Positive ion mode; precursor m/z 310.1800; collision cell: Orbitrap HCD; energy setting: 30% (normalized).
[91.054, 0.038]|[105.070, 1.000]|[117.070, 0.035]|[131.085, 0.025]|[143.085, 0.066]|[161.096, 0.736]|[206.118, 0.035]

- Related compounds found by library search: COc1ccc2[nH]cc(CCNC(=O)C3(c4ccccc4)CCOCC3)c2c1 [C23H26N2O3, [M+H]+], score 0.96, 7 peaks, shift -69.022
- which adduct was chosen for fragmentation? [M+H]+
- neutral_monoisotopic_mass: 309.1729
- What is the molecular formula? C20H23NO2
- Any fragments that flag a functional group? 91.054 = benzyl/tropylium
- Output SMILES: CC(NC(=O)C1(c2ccccc2)CCOCC1)c1ccccc1
- What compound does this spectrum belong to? 4-phenyl-N-(1-phenylethyl)tetrahydro-2H-pyran-4-carboxamide
